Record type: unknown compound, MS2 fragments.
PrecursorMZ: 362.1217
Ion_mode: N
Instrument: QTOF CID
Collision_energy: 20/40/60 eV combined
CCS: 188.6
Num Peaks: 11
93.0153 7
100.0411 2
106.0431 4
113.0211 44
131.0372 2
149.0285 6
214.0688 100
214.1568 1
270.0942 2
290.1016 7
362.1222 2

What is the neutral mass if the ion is [M-H]-? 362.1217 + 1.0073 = 363.1290 Da.
Formula: C19H19F2NO4, +2.1 ppm, RDBE 10 (one of 89 candidates at 10 ppm).
Working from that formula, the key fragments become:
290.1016 C16H14F2NO2-, loss of C3H4O2
214.0688 C10H10F2NO2-, loss of C9H8O2
149.0285 C8H4FNO-, loss of C11H14FO3
113.0211 C6H3F2-, loss of C13H15NO4
Observed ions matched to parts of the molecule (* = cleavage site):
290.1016 *N(Cc1cccc(F)c1F)C(=O)Cc1ccc(OC)cc1
214.0688 *N(CCC(=O)O)Cc1cccc(F)c1F
113.0211 *c1cccc(F)c1F
So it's COc1ccc(CC(=O)N(CCC(=O)O)Cc2cccc(F)c2F)cc1, which fits C19H19F2NO4.
